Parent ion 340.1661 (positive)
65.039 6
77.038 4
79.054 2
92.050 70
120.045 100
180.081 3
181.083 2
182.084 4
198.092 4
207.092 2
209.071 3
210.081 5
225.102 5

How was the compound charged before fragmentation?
[M+H]+
Formula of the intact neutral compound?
C19H21N3O3
State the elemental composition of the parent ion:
C19H22N3O3+
Major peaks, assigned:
225.102 C14H13N2O+, 210.081 C13H10N2O+, 182.084 C12H10N2+, 120.045 C7H6NO+, 92.050 C6H6N+, 77.038 C6H5+
Note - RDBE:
11
Output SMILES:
C1COCCN1C(=O)c1ccc(C)c(NC(=O)c2cnccc2C)c1
Which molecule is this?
4-methyl-N-[2-methyl-5-(morpholine-4-carbonyl)phenyl]pyridine-3-carboxamide
Which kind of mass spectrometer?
Bruker timsTOF Pro 2
Energy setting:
60 eV
Collision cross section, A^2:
180.8
